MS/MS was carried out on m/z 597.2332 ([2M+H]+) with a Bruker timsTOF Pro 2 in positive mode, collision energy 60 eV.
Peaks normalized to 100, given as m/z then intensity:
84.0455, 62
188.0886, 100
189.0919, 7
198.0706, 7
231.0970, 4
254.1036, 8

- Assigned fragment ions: 198.0706 C13H9FN+; 188.0886 C9H12F2NO+; 84.0455 C4H6NO+
- Peak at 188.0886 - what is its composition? C9H12F2NO+
- What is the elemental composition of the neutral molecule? C14H16F2N2O3
- Which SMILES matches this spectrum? C1CC(C(=O)Nc2ccc(C)c(OCC(F)F)c2)NC1=O
